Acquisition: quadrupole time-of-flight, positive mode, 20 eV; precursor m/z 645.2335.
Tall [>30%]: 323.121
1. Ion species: [2M+H]+
2. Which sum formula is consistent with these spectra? C16H16F2N2O3
3. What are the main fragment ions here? 323.121 C16H17F2N2O3+
